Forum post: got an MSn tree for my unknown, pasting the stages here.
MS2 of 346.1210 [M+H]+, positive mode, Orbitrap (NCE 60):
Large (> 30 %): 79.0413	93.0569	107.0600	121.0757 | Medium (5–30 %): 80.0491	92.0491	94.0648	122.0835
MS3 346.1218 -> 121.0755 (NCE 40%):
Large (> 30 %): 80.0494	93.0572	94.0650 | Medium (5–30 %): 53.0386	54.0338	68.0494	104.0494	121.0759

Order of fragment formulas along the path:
C17H20N3O3S+ -(C10H11NO3S)-> C7H9N2+
1. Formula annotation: C17H19N3O3S
2. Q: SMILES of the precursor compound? CN(Cc1cccnc1)S(=O)(=O)c1ccc2c(c1)CCCC(=O)N2
3. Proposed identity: N-methyl-2-oxo-N-[(pyridin-3-yl)methyl]-2,3,4,5-tetrahydro-1H-1-benzazepine-7-sulfonamide
